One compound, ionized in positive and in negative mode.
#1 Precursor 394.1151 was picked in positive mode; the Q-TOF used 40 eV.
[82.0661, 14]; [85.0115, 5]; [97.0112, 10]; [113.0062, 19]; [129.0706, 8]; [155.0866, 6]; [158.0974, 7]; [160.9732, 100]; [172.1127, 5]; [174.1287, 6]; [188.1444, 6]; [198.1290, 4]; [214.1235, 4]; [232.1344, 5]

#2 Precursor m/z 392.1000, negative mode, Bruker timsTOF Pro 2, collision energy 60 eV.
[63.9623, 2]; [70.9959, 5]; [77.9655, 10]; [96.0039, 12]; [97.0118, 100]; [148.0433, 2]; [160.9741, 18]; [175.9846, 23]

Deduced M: 393.1078 from 394.1151 as [M+H]+, 393.1073 from 392.1000 as [M-H]-.
Q: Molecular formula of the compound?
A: C19H23NO4S2
Q: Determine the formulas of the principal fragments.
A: from the [M+H]+ precursor, 160.9732 C5H5O2S2+; 158.0974 C11H12N+; 129.0706 C10H9+; 97.0112 C5H5S+; 82.0661 C5H8N+
Q: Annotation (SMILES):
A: Cc1ccsc1S(=O)(=O)N1CCC(C(CC(=O)O)c2ccccc2)CC1
